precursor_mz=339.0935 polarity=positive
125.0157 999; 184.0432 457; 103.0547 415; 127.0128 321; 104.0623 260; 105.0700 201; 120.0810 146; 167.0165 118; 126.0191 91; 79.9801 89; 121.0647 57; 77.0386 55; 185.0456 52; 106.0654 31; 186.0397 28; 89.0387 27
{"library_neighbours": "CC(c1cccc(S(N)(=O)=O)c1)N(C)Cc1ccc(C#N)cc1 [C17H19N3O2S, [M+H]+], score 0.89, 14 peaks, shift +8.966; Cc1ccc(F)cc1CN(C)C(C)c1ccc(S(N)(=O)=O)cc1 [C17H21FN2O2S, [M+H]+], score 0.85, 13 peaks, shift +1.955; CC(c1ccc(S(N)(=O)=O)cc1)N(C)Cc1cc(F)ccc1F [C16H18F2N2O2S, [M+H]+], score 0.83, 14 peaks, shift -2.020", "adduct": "[M+H]+", "formula": "C16H19ClN2O2S", "precursor_ion": "C16H20ClN2O2S+", "fragments": "184.0432 C8H10NO2S+; 167.0165 C8H7O2S+; 125.0157 C7H6Cl+; 120.0810 C8H10N+; 105.0700 C8H9+; 104.0623 C8H8+; 103.0547 C8H7+; 79.9801 H2NO2S+", "name": "3-(1-{[(4-chlorophenyl)methyl](methyl)amino}ethyl)benzene-1-sulfonamide", "smiles": "CC(c1cccc(S(N)(=O)=O)c1)N(C)Cc1ccc(Cl)cc1", "instrument": "Bruker timsTOF Pro 2", "collision_energy": "40 eV", "ccs": "181.2"}
